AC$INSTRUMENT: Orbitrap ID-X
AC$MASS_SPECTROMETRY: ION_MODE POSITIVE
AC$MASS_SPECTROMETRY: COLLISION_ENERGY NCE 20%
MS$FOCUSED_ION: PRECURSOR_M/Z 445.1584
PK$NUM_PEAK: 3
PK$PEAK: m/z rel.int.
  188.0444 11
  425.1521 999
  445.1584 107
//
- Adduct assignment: [M+H]+
- Candidate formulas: C18H20N8O6 (+1.2 ppm), C14H24F4N8S2 (+2.2 ppm), C21H19F3N6O2 (-2.3 ppm), C26H27ClF2S (+4.8 ppm); 125 CHNOPSFCl formulas within 5 ppm
- Which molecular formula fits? C21H19F3N6O2
- Which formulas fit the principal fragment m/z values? 425.1521 C21H19F2N6O2+
- Neutral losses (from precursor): FH (hydrogen fluoride) to 425.1521
- Anyone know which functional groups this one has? amide; pyridine; pyrrolidine; pyrimidine; trifluoromethyl
- SMILES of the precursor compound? O=C(Cn1cnc2ncccc2c1=O)N1CC2CN(c3ccc(C(F)(F)F)cn3)CC2C1
